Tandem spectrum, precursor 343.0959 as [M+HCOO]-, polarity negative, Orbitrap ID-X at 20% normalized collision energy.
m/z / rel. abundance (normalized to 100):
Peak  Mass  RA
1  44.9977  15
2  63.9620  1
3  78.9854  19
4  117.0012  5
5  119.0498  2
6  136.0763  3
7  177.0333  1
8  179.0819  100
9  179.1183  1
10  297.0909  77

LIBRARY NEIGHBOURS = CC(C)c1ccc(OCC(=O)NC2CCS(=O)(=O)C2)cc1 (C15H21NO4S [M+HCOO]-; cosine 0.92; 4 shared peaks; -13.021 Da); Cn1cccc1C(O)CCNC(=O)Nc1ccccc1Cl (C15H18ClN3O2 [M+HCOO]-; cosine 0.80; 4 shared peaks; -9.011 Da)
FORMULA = C13H18N2O4S
PRECURSOR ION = C14H19N2O6S-
SMILES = O=C(NCCc1ccc(O)cc1)NC1CCS(=O)(=O)C1
